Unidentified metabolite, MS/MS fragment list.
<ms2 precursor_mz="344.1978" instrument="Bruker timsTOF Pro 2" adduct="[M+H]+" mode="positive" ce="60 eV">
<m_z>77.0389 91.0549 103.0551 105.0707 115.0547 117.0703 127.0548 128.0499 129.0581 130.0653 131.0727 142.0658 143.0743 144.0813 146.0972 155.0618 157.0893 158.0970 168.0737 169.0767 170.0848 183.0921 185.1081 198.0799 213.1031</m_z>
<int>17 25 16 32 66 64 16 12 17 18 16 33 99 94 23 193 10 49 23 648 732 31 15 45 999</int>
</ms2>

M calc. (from [M+H]+): 344.1978 - 1.0073 = 343.1905 Da
40 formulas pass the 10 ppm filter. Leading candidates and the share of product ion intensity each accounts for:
C19H25N3O3 +2.7 ppm, 90%
C9H23F2N9O3 +3.9 ppm, 61%
C11H29N5O5S +4.6 ppm, 62%
C12H22FN9O2 +7.2 ppm, 76%
C19H25N3O3 was retained as the molecular formula: +2.7 ppm, RDBE 9, best fragment agreement.
Peak-by-peak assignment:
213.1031 C13H13N2O+, loss of C6H13NO2
198.0799 C12H10N2O+, loss of C7H16NO2
183.0921 C12H11N2+, loss of C7H15NO3
170.0848 C11H10N2+, loss of C8H16NO3
169.0767 C11H9N2+, loss of C8H17NO3
105.0707 C8H9+, loss of C11H17N3O3
Correct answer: Cc1cc(C)cc(-n2nc(C(=O)NC3(CO)CCOCC3)cc2C)c1 with formula C19H25N3O3
